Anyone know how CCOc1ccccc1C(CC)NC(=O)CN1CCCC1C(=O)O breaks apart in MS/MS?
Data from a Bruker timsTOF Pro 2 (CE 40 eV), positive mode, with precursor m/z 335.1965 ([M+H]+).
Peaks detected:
Mass	rel. int.	assignment
77.040	2	C6H5+
79.056	2	C6H7+
91.056	17	C7H7+
100.077	6	C5H10NO+
107.050	100	C7H7O+
117.071	3	C9H9+
121.066	5	C8H9O+
127.088	4	C6H11N2O+
128.072	14	C6H10NO2+
134.074	6	C9H10O+
135.081	90	C9H11O+
163.112	22	C11H15O+
